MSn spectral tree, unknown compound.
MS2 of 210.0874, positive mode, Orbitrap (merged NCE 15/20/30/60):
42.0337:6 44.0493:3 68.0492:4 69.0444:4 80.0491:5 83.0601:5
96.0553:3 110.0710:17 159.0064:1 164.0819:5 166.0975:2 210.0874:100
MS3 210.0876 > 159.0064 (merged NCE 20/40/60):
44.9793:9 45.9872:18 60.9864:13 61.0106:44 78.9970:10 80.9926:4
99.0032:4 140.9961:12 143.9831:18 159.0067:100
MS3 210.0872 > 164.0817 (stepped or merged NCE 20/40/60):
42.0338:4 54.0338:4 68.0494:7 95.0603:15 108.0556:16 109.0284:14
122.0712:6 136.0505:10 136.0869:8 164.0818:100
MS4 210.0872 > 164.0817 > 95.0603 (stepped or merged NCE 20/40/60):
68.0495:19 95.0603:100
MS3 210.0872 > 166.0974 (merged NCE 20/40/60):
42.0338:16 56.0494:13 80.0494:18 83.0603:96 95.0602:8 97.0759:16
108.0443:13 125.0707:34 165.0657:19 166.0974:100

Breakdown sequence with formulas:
C9H12N3O3+ -(C2H11O)-> C7HN3O2+
C9H12N3O3+ -(CH2O2)-> C8H10N3O+ -(C3H3NO)-> C5H7N2+
C9H12N3O3+ -(CO2)-> C8H12N3O+
adduct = [M+H]+
formula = C9H11N3O3
smiles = Cn1cc(N2CC(C(=O)O)CC2=O)cn1
